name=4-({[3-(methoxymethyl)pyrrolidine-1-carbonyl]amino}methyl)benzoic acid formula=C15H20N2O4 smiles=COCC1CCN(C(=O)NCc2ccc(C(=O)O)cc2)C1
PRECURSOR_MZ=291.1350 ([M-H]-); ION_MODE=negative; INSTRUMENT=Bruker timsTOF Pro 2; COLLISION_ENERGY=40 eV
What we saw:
(176.035 | 4)
(157.098 | 100)
(132.045 | 15)
(108.054 | 4)
(105.035 | 5)
(104.052 | 20)
(104.048 | 20)
(102.034 | 13)
CCS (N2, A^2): 177.9
